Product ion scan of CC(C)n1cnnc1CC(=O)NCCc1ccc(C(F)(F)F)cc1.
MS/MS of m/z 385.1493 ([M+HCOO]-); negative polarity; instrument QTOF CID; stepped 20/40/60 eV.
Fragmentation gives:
large: 82.040 [C3H4N3-],339.144 [C16H18F3N4O-]. medium: 124.087 [C6H10N3-],297.097 [C13H12F3N4O-]. small: 159.042 [C8H6F3-].
